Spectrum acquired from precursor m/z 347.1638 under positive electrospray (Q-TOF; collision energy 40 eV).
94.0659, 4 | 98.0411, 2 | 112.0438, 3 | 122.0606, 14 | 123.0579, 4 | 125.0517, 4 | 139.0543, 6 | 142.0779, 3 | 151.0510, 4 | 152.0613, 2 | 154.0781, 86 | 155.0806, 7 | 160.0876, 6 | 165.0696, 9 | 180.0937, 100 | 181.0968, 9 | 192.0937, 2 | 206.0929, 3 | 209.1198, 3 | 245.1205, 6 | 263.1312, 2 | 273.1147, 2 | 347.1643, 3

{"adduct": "[M+H]+", "formula": "C16H19FN6O2", "smiles": "CCc1ncnc(N2CC(N3CC(c4nc(C)no4)CC3=O)C2)c1F"}
